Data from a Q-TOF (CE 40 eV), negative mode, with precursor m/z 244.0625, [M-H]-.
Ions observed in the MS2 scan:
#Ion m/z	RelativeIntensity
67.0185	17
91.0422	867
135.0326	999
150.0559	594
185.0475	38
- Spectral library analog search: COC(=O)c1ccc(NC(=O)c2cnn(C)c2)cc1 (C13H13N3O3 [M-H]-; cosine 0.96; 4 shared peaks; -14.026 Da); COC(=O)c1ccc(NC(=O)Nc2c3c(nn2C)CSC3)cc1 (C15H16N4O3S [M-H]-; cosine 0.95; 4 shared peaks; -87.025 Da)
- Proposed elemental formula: C13H11NO4
- Main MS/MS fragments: 185.0475 C11H7NO2-; 150.0559 C8H8NO2-; 135.0326 C7H5NO2-
- Neutral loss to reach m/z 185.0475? C2H3O2
- Connectivity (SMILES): COC(=O)c1ccc(NC(=O)c2ccoc2)cc1
- Name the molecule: methyl 4-(furan-3-amido)benzoate
